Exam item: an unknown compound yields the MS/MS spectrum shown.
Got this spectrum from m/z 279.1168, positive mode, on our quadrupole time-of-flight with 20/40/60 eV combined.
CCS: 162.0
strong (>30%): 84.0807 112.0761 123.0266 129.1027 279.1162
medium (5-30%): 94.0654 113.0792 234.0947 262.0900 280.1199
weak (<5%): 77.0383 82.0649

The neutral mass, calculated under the [M+H]+ assumption, is 279.1168 - 1.0073 = 278.1095 Da.
Candidates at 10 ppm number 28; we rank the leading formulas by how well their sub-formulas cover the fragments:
C14H18N2O2S +2.2 ppm, 94%
C7H15FN8OS +7.8 ppm, 94%
C11H19FN2O3S -1.9 ppm, 91%
C11H16F2N2O4 +6.1 ppm, 82%
Tie-break: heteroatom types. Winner C14H18N2O2S (+2.2 ppm, RDBE 7); runner-up C7H15FN8OS needs more element kinds.
Going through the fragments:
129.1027 C6H13N2O+, loss of C8H6OS
123.0266 C7H7S+, loss of C7H12N2O2
112.0761 C6H10NO+, loss of C8H9NOS
94.0654 C6H8N+, loss of C8H11NO2S
84.0807 C5H10N+, loss of C9H9NO2S; tetrahydropyridinium (piperidine type)
Candidate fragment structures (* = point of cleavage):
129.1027 *N1CCC(C(N)=O)CC1
123.0266 *CSc1ccccc1
84.0807 *C1CCN(*)CC1
Confirmed: O=C(CSc1ccccc1)N1CCC(C(N)=O)CC1 (C14H18N2O2S).
